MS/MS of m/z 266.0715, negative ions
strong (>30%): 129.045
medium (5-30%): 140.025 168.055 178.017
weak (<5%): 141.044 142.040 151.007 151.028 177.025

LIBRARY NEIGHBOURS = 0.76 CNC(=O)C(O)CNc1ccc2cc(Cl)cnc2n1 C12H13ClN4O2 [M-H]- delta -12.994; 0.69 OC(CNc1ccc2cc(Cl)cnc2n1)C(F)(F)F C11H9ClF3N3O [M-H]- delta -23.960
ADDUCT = [M-H]-
CANDIDATE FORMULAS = C11H19Cl2NO2 (-1.9 ppm), C7H11F2N5O4 (+3.2 ppm), C12H14ClN3O2 (+5.0 ppm), C11H14N3O3P (+5.6 ppm); 24 CHNOPSFCl formulas within 10 ppm
FORMULA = C12H14ClN3O2
SMILES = c1(NCC(O)COC)ccc2cc(Cl)cnc2n1
INSTRUMENT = Bruker timsTOF Pro 2
COLLISION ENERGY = 60 eV
CCS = 160.2
